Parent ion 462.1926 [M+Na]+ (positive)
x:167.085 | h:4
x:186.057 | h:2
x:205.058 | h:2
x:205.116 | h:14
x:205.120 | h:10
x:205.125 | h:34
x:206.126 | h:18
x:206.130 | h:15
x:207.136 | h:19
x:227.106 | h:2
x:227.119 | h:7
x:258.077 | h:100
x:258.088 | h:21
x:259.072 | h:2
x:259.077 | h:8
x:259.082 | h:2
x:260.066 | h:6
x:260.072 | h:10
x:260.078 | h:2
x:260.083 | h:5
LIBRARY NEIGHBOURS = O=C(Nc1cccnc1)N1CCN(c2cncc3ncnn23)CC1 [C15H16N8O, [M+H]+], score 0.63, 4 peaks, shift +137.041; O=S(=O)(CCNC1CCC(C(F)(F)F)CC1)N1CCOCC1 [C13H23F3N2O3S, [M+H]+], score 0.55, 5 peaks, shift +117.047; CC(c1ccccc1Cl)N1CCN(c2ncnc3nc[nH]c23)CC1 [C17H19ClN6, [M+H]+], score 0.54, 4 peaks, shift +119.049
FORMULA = C22H33NO6S
FRAGMENTS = 258.077 C9H17NNaO4S+, 167.085 C13H11+
GROUPS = ester, amide, sulfone, phenol, benzene ring
SMILES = CCN(C(=O)C(C)OC(=O)c1cc(C(C)C)cc(C(C)C)c1O)C1CCS(=O)(=O)C1
INSTRUMENT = Bruker timsTOF Pro 2
COLLISION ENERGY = 40 eV
CCS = 275.0
